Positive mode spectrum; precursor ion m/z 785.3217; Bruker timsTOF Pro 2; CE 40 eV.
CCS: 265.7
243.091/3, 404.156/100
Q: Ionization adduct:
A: [2M+Na]+
Q: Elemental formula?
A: C19H22F3N3O2
Q: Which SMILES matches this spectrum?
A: O=C(NCC1CCCC1(F)F)N1CCC(c2noc3cc(F)ccc23)CC1
